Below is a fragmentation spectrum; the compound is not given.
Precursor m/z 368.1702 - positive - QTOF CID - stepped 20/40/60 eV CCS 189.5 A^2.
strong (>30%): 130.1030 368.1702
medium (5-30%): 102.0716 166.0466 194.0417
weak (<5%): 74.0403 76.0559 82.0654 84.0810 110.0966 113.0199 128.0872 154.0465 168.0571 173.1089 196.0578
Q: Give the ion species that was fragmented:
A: [M+H]+
Q: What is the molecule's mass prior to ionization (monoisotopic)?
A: 367.1620
Q: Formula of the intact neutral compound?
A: C17H20F3N5O
Q: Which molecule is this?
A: 1-(3,4-difluorophenyl)-N-[1-(2-fluoroethyl)piperidin-3-yl]-5-methyl-1H-1,2,3-triazole-4-carboxamide
Q: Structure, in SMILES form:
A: Cc1c(C(=O)NC2CCCN(CCF)C2)nnn1-c1ccc(F)c(F)c1
